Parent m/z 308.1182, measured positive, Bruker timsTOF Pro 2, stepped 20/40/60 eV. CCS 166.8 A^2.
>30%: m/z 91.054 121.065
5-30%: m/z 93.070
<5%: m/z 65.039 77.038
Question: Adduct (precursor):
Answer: [M+H]+
Question: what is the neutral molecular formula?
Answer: C13H17N5O2S
Question: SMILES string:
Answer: COc1ccccc1CN(C)C(=O)CSc1nnnn1C
